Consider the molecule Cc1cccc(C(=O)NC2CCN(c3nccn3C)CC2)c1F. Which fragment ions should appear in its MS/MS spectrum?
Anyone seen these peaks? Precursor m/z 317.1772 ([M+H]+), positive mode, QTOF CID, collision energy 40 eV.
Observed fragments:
mass/charge & RelativeIntensity \\
110.0721 & 1000 \\
137.0409 & 383 \\
164.1191 & 250 \\
136.0881 & 139 \\
317.1781 & 73 \\
109.0460 & 37 \\
CCS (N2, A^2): 174.4
